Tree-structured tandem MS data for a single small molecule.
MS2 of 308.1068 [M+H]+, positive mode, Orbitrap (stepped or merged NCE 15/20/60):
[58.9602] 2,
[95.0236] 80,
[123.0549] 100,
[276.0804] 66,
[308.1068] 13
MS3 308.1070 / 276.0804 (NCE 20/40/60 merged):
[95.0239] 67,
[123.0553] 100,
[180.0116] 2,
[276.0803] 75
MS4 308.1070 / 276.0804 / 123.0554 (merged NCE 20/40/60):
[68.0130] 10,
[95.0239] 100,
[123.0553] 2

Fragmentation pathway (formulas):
C14H18N3O3S+, minus CH4O gives C13H14N3O2S+, minus C7H7NOS gives C6H7N2O+
Q: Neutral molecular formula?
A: C14H17N3O3S
Q: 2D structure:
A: CCn1cc(C(=O)Nc2sc(C)c(C)c2C(=O)OC)cn1
